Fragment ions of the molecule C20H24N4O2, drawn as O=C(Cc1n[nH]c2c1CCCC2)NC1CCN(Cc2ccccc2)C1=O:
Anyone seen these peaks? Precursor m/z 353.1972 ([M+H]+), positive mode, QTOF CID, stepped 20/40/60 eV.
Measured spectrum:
strong (>30%): 135.092 [C8H11N2+] 163.087 [C9H11N2O+] 353.198 [C20H25N4O2+]
medium (5-30%): 91.055 [C7H7+] 107.061 [C6H7N2+] 120.081 [C8H10N+] 191.118 [C11H15N2O+] 335.187 [C20H23N4O+]
CCS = 190.1
